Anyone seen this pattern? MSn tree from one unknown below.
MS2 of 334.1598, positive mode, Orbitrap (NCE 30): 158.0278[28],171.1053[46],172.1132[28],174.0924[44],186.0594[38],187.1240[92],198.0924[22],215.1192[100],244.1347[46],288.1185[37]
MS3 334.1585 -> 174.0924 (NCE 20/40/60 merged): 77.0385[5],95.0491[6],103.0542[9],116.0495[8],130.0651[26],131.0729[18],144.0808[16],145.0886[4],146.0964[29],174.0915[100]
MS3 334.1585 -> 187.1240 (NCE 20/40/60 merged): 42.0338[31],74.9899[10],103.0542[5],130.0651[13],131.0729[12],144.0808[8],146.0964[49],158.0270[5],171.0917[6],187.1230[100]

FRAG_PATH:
C17H24N3O2S+ -(C5H9NO2S)-> C12H15N2+
Adduct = [M+H]+
Formula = C17H23N3O2S
Smiles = CCOC(=O)C1=C(C)NC(SC)=NC1c1ccc(N(C)C)cc1
